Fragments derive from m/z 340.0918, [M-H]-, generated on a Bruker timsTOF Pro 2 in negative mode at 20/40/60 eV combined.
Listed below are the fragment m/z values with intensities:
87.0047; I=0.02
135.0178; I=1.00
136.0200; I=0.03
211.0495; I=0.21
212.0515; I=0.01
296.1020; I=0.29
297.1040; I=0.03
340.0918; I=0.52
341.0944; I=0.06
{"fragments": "296.1020 C14H13F3N3O-; 211.0495 C10H6F3N2-; 135.0178 C4H2F3N2-", "neutral_losses": "CO2 (carbon dioxide) to 296.1020", "formula": "C15H14F3N3O3", "smiles": "c1(C(=O)NC(C)(C)C(=O)O)cccc(-n2nccc2C(F)(F)F)c1"}
